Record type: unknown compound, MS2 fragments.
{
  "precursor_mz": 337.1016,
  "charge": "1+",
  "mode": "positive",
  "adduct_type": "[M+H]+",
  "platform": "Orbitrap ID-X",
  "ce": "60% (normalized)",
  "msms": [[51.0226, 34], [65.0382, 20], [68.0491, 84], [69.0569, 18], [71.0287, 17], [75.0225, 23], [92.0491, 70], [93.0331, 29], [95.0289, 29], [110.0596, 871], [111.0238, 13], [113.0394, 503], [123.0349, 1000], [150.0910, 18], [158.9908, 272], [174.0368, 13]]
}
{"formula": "C16H17FN2O3S", "rdbe": "9", "smiles": "O=S(=O)(c1ccc(F)cc1)N1CCC(Oc2cccc(C)n2)C1"}
